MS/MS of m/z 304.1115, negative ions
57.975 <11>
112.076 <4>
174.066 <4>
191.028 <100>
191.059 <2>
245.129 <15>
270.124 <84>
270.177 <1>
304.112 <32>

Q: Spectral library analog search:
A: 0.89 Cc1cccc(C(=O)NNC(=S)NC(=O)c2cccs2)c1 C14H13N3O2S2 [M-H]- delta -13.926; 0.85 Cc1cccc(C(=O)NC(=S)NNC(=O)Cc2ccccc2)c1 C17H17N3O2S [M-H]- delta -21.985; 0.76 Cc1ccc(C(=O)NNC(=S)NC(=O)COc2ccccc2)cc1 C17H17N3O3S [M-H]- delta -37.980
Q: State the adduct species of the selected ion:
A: [M-H]-
Q: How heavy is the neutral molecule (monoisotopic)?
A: 305.1198
Q: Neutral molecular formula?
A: C15H19N3O2S
Q: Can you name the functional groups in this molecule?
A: amide, aniline nitrogen, benzene ring
Q: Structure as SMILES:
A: CC(=O)Nc1ccc(NC(=S)NC(=O)C2CCCC2)cc1
Q: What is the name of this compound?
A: N-{[4-(acetylamino)phenyl]carbamothioyl}cyclopentanecarboxamide
Q: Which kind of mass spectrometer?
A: Orbitrap ID-X
Q: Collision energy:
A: NCE 15
